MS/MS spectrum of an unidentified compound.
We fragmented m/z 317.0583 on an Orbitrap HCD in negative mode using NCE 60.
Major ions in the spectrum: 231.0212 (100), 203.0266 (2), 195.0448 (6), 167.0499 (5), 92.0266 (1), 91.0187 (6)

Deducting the [M-H]- adduct from the precursor gives 317.0583 + 1.0073 = 318.0656 Da.
Mass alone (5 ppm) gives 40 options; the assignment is C17H15ClO4, error -1.0 ppm, RDBE 10.
Taking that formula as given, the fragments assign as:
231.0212 C13H8ClO2-, loss of C4H6O2
195.0448 C13H7O2-, loss of C4H7ClO2
167.0499 C12H7O-, loss of C5H7ClO3
91.0187 C6H3O-, loss of C11H11ClO3
Fragmentation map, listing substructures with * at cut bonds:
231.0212 *Oc1ccc(C(=O)c2ccc(Cl)cc2)cc1
195.0448 *Oc1ccc(C(=O)c2ccc(*)cc2)cc1
91.0187 *Oc1ccc(*)cc1
The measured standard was Fenofibric acid (C17H15ClO4), SMILES CC(C)(Oc1ccc(C(=O)c2ccc(Cl)cc2)cc1)C(=O)O.
